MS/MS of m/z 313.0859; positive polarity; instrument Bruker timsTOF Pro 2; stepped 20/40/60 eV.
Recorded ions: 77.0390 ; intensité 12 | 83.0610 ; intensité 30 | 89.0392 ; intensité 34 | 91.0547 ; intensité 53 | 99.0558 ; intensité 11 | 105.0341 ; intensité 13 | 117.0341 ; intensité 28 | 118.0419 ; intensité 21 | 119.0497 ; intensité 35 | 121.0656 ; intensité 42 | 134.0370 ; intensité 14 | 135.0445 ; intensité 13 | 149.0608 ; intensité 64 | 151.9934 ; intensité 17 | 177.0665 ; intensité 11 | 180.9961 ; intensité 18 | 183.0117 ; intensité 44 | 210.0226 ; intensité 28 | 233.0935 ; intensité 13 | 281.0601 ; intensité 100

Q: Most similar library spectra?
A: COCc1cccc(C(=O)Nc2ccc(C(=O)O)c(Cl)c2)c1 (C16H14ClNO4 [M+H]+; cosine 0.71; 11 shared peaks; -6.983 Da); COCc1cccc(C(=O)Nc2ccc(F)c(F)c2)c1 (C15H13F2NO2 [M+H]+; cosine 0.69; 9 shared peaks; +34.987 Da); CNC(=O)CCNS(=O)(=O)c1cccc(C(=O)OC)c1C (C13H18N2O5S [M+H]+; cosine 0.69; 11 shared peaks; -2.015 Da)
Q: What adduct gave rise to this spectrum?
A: [M+H]+
Q: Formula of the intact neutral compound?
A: C13H16N2O5S
Q: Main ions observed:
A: 281.0601 C12H13N2O4S+; 183.0117 C8H7O3S+; 149.0608 C9H9O2+; 121.0656 C8H9O+; 119.0497 C8H7O+; 91.0547 C7H7+; 89.0392 C7H5+; 83.0610 C4H7N2+
Q: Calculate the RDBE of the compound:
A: 7
Q: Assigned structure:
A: COC(=O)c1ccc(C)c(S(=O)(=O)N2CC(=O)N(C)C2)c1
Q: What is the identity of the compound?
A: methyl 4-methyl-3-[(3-methyl-4-oxoimidazolidin-1-yl)sulfonyl]benzoate
